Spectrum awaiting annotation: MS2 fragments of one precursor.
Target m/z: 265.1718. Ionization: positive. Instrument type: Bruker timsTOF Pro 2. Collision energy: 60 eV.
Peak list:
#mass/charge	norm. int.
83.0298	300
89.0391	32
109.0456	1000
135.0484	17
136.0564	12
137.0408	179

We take [M+H]+, so the intact neutral weighs 265.1718 - 1.0073 = 264.1645 Da.
Got 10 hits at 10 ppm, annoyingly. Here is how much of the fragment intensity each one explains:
C12H22F2N2O2 -1.6 ppm, 97%
C15H21FN2O +2.8 ppm, 100%
C15H24N2S -5.7 ppm, 14%
C8H18F2N8 +8.6 ppm, 21%
Preferred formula C15H21FN2O -- +2.8 ppm, RDBE 6, strongest fragment support.
Breaking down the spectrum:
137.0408 C8H6FO+, loss of C7H16N2
109.0456 C7H6F+, loss of C8H16N2O; fluorobenzyl
89.0391 C7H5+, loss of C8H17FN2O
Which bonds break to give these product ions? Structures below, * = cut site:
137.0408 *C(=O)c1ccc(F)cc1C
109.0456 *c1ccc(F)cc1C
89.0391 *c1ccc(*)c(C)c1
Output: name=N-(2-amino-1-cyclopentylethyl)-4-fluoro-2-methylbenzamide; formula=C15H21FN2O; smiles=c1(C)cc(F)ccc1C(=O)NC(CN)C1CCCC1
